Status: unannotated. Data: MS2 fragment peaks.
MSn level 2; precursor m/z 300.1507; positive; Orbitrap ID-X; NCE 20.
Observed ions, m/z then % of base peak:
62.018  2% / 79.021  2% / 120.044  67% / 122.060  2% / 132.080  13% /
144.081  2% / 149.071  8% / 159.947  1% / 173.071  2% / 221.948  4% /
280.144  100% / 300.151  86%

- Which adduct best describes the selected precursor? [M+H]+
- Suggest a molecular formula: C17H18FN3O
- Connectivity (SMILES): C1(F)(c2cccnc2)CCN(C(=O)c2ccc(C)nc2)CC1
